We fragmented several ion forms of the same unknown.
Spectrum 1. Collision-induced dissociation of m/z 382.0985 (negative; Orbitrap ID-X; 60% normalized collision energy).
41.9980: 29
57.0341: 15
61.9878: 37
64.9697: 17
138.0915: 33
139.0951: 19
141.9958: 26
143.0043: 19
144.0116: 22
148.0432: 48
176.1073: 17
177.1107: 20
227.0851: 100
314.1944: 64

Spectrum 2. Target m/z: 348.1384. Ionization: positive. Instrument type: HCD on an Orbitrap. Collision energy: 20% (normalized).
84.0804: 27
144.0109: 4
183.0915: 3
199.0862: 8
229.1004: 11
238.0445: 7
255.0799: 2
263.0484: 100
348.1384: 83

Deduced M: 347.1291 from 382.0985 as [M+Cl]-, 347.1311 from 348.1384 as [M+H]+.
1. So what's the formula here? C17H21N3O3S
2. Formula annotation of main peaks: from the [M+Cl]- precursor, 148.0432 C5H10NO2S-; 144.0116 C5H6NO2S-; 141.9958 C5H4NO2S-; 64.9697 HO2S-; 41.9980 CNO-
3. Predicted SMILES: C(=O)(Nc1ccccc1)c1cc(S(=O)(=O)N2CCCCC2)cn1C
4. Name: 1-METHYL-N-PHENYL-4-(PIPERIDINE-1-SULFONYL)-1H-PYRROLE-2-CARBOXAMIDE
